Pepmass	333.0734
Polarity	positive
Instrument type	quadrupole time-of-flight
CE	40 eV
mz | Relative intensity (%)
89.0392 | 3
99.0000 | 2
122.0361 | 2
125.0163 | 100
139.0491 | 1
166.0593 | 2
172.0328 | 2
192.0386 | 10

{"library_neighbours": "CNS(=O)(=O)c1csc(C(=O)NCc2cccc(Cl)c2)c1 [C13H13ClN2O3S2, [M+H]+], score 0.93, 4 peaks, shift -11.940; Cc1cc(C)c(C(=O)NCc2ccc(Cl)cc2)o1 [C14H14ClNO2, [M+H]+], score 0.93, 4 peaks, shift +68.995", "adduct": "[M+H]+", "formula": "C13H12ClF3N4O", "smiles": "O=C(NCc1ccc(Cl)cc1)Nc1cnn(CC(F)(F)F)c1"}
